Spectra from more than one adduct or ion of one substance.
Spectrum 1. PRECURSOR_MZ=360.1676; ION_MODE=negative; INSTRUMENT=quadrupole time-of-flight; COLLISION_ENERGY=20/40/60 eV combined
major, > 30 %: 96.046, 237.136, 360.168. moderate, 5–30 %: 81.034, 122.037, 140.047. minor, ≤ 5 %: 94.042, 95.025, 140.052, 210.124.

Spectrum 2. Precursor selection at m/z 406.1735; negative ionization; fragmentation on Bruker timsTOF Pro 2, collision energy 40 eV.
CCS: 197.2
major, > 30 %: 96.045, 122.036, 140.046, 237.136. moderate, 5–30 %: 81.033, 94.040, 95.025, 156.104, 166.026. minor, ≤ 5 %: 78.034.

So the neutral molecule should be 361.1749 from 360.1676 as [M-H]-; 361.1753 from 406.1735 as [M+HCOO]-.
Q: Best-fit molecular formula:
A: C17H23N5O4
Q: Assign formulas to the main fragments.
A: from the [M-H]- precursor, 237.136 C11H17N4O2-, 122.037 C5H4N3O-, 96.046 C5H6NO-, 81.034 C5H5O-
Q: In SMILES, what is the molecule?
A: CC1CN(C(=O)Cn2cc(NC(=O)NCc3ccco3)cn2)CC(C)O1
